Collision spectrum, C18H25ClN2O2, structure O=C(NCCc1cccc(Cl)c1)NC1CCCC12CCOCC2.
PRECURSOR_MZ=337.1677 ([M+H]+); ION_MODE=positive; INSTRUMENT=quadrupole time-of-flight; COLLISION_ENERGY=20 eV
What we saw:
BIG PEAKS [above 30% of base peak]:
156.0579
MID-SIZE PEAKS [5-30%]:
156.1386 337.1681 139.1121 139.0312 182.1182 95.0859
SMALL PEAKS [below 5%]:
199.0637 121.1015
CCS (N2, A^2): 171.8
